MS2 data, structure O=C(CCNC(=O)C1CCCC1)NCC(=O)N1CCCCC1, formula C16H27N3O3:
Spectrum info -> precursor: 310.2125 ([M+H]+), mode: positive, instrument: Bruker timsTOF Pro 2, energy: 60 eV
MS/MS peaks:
69.070: 100 "C5H9+"; 72.044: 4 "C3H6NO+"; 79.055: 4 "C6H7+"; 81.070: 5 "C6H9+"; 84.045: 3 "C4H6NO+"; 84.081: 16 "C5H10N+"; 86.097: 96 "C5H12N+"; 96.082: 3 "C6H10N+"
97.065: 27 "C6H9O+"; 98.097: 23 "C6H12N+"; 114.092: 29 "C6H12NO+"; 126.092: 3 "C7H12NO+"; 143.119: 6 "C7H15N2O+"
